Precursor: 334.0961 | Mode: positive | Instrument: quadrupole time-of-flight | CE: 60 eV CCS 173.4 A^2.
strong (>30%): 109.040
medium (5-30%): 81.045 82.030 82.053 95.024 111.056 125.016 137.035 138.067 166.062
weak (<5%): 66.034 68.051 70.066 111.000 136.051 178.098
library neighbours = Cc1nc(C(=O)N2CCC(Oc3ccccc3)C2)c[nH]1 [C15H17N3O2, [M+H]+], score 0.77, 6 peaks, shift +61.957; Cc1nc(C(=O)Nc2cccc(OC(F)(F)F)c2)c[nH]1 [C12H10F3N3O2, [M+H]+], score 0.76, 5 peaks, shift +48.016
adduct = [M+H]+
candidate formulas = C16H16ClN3O3 (+2.4 ppm), C11H21F2NO4S2 (+2.5 ppm), C8H21Cl2N7OS (-5.1 ppm), C11H16FN5O4S (-5.6 ppm), C16H16ClF4N (-5.8 ppm); 76 CHNOPSFCl formulas within 10 ppm
formula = C16H16ClN3O3
fragments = 109.040 C5H5N2O+, 95.024 C4H3N2O+, 82.053 C4H6N2+, 82.030 C4H4NO+, 81.045 C4H5N2+
smiles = COc1nccc(C(=O)N2CCC(Oc3cccc(Cl)c3)C2)n1
